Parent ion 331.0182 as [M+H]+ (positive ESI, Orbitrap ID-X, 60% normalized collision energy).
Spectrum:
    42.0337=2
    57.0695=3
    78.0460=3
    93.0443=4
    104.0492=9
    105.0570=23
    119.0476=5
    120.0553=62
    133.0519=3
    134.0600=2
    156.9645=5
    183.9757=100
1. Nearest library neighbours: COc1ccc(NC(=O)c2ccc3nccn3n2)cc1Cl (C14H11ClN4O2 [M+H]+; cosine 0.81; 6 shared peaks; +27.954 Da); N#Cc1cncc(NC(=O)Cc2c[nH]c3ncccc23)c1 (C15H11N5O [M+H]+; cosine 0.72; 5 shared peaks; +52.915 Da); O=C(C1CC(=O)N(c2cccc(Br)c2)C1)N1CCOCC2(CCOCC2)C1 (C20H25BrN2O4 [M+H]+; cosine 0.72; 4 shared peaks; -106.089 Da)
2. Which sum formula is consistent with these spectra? C14H11BrN4O
3. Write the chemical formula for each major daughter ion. 183.9757 C7H7BrN+; 120.0553 C6H6N3+; 105.0570 C7H7N+
4. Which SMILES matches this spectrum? Cc1ccc(NC(=O)c2ccc3nccn3n2)c(Br)c1
